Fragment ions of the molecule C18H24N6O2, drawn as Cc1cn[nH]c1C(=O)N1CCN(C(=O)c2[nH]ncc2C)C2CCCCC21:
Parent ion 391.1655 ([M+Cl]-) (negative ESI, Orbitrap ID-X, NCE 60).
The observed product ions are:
       m/z      int %        Ion
================================
   41.9981         48       CNO-
   81.0452         71    C4H5N2-
  150.0667        100   C7H8N3O-
